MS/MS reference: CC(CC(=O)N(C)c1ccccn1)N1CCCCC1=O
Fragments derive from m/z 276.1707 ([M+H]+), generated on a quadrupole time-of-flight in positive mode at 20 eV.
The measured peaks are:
strong (>30%): 126.092 168.103
medium (5-30%): 100.076 177.103
Ion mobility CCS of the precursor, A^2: 229.2
